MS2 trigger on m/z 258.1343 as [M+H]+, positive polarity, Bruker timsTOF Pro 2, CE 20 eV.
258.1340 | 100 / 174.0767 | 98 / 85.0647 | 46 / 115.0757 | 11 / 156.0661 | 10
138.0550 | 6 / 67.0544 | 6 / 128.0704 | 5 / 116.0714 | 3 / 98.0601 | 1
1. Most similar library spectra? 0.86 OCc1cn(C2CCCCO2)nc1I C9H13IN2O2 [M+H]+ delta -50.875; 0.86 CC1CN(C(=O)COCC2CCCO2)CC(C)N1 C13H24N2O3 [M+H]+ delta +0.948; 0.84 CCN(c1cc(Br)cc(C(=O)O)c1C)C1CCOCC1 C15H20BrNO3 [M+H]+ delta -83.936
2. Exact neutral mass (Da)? 257.1263
3. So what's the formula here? C12H19NO5
4. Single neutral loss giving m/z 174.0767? C5H8O
5. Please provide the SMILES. O=C(O)C1CCN(C(=O)COCC2CCCO2)C1
